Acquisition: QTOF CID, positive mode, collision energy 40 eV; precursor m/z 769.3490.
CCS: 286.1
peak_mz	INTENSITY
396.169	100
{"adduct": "[2M+Na]+", "formula": "C23H23N3O2"}
